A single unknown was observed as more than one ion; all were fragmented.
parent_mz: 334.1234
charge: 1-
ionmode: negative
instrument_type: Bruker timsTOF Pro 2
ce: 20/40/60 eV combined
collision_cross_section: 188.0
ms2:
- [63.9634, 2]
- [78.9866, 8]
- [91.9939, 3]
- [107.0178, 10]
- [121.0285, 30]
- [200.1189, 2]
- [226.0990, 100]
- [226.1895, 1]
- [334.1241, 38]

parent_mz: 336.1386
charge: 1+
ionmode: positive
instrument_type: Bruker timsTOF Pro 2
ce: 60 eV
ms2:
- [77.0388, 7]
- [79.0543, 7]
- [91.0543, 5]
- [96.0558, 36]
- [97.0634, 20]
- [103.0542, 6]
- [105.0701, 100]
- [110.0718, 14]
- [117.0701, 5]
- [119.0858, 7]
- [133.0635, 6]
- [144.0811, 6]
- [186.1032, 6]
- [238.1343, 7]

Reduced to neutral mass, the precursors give 335.1307 from 334.1234 as [M-H]-, 335.1313 from 336.1386 as [M+H]+.
1. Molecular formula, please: C16H21N3O3S
2. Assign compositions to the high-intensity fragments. from the [M-H]- precursor, 226.0990 C13H12N3O-; 107.0178 C3H7O2S-; 78.9866 CH3O2S-
3. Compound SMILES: Cc1ccccc1CCc1cc(NC(=O)C(C)S(C)(=O)=O)[nH]n1
